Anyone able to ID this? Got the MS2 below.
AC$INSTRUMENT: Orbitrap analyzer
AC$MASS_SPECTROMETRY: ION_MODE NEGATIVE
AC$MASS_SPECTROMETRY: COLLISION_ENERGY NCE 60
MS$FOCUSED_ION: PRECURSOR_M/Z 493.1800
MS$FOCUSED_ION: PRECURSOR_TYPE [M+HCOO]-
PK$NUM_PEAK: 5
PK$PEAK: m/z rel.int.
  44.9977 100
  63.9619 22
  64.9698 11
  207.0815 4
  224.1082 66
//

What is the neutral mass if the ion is [M+HCOO]-? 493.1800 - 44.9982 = 448.1818 Da.
Of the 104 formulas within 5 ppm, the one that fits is C26H28N2O3S (-0.6 ppm, RDBE 14).
The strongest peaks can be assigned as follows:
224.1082 C15H14NO-, loss of C12H15NO4S
207.0815 C15H11O-, loss of C12H18N2O4S
64.9698 HO2S-, loss of C27H28N2O3
63.9619 O2S-, loss of C27H29N2O3
Q: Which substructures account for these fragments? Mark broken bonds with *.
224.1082 *NC(=O)CC(c1ccccc1)c1ccccc1
207.0815 *C(=O)CC(c1ccccc1)c1ccccc1
Hence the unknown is O=C(CC(c1ccccc1)c1ccccc1)NCCS(=O)(=O)N1CCc2ccccc2C1, corresponding to C26H28N2O3S.
Exact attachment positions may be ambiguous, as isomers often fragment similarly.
